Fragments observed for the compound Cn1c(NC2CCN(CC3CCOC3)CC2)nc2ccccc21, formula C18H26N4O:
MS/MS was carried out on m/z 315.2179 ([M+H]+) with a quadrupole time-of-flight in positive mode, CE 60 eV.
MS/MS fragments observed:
98.0970 : 100.0, 70.0659 : 29.2, 148.0873 : 12.3, 133.0646 : 10.5, 96.0816 : 8.1, 83.0499 : 6.6, 160.0868 : 5.1, 83.0741 : 4.6, 82.0653 : 3.2, 138.1273 : 2.3, 131.0601 : 2.1
CCS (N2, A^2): 174.4
